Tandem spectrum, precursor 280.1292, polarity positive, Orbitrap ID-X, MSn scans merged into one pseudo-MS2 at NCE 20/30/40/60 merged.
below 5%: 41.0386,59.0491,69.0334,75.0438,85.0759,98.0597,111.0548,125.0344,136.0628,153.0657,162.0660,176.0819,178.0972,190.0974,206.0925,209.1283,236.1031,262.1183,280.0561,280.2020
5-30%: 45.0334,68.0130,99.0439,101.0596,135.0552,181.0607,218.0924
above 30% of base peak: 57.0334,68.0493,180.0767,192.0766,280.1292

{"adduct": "[M+H]+", "neutral_mass": "279.1219", "precursor_ion": "C13H18N3O4+", "formula": "C13H17N3O4", "rdbe": "7", "smiles": "O=C(NCC1COCCO1)c1cc(=O)[nH]c(C2CC2)n1"}
